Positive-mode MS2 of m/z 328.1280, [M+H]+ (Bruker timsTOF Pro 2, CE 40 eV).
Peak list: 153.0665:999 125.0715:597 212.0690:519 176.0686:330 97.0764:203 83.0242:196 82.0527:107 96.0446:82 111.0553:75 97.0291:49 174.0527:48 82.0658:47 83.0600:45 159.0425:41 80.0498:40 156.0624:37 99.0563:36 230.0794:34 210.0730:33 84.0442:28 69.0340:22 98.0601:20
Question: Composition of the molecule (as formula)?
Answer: C15H16F3N3O2
Question: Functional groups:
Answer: amide; benzene ring; trifluoromethyl
Question: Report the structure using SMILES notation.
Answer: C(F)(F)(F)c1cc(NC(=O)CCCc2nc(C)no2)ccc1C
